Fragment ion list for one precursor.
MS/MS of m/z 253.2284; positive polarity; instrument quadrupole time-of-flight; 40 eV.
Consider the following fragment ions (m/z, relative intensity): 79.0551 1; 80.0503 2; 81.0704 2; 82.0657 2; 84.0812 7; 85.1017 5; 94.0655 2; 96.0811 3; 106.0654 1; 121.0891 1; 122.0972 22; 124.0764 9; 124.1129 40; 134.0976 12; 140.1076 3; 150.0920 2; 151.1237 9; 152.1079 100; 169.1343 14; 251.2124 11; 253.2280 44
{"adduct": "[M+H]+", "formula": "C15H28N2O", "smiles": "CC(NC(=O)C1CC2CCCCN2C1)C(C)(C)C"}
